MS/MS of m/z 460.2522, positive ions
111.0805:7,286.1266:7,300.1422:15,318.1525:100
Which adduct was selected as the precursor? [M+H]+
State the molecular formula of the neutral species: C26H37NO4S
Note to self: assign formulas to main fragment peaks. 318.1525 C18H24NO2S+, 300.1422 C18H22NOS+, 286.1266 C17H20NOS+, 111.0805 C7H11O+
Proposed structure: COC1CCC(N(C(=O)C2CCC(C)CC2)c2cc(C3=CCCCC3)sc2C(=O)O)CC1
Instrument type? Orbitrap ID-X
Collision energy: NCE 20%
